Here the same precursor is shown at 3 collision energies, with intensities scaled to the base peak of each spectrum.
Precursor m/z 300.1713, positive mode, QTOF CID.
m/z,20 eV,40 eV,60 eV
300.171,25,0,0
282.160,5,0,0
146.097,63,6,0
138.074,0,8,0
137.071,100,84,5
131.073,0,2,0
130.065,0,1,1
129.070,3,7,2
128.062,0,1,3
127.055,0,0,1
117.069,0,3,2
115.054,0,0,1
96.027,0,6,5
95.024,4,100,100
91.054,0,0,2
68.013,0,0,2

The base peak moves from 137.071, C7H9N2O+, at the lowest energy to 95.024, C4H3N2O+, at the highest.
1. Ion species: [M+H]+
2. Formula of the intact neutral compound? C17H21N3O2
3. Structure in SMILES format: CCCn1cc(C(=O)N2CCc3ccccc3C2CO)cn1
